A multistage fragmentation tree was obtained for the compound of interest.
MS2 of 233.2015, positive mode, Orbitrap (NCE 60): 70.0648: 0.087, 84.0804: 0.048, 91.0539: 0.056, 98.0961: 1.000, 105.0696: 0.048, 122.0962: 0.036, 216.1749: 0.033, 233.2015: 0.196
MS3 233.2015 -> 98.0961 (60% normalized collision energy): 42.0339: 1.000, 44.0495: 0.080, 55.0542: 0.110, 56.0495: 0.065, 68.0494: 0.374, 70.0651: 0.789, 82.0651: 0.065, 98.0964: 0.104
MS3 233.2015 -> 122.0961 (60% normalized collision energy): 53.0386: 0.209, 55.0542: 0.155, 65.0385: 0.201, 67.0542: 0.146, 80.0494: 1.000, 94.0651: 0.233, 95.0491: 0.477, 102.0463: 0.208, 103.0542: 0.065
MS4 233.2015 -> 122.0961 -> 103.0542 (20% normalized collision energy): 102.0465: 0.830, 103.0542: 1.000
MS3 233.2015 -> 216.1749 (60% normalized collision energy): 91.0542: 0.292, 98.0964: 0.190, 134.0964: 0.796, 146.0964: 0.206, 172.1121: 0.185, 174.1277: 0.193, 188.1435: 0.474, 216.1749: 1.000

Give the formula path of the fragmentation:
C15H25N2+ -(C9H13N)-> C6H12N+
C15H25N2+ -(C7H13N)-> C8H12N+ -(H5N)-> C8H7+
C15H25N2+ -(H3N)-> C15H22N+
{"adduct": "[M+H]+", "formula": "C15H24N2", "np_class": "Alkaloids / Lysine alkaloids / Quinolizidine alkaloids", "smiles": "C1=C2CCCNC2C2CC1C1CCCCN1C2", "name": "Aloperine", "main_genus": "Sophora"}
